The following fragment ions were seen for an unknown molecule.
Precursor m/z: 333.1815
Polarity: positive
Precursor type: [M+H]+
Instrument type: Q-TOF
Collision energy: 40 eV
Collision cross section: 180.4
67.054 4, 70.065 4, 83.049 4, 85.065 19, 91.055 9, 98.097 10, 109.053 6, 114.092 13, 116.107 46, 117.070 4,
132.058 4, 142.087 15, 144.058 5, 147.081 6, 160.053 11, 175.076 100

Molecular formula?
C18H24N2O4
Proposed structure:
COc1cccc2cc(C(C)NC(=O)N(C)CC3CCCO3)oc12
Putative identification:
3-[1-(7-methoxy-1-benzofuran-2-yl)ethyl]-1-methyl-1-[(oxolan-2-yl)methyl]urea
